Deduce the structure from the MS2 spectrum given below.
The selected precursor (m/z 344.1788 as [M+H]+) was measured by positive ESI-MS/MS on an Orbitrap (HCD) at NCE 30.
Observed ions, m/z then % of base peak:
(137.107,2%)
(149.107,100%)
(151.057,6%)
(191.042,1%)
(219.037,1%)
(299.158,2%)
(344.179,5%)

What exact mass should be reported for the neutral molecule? 343.1718. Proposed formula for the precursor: C19H26N3OS+. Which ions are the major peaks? 151.057 C9H11S+; 149.107 C9H13N2+. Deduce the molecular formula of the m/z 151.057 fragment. C9H11S+. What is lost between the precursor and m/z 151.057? C10H15N3O. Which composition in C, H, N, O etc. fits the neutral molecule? C19H25N3OS. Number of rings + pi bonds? 9. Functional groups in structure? amide; thiophene; pyrazole. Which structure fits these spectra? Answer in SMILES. Cn1nc(CNC(=O)C2(c3cccs3)CCCC2)c2c1CCCC2.
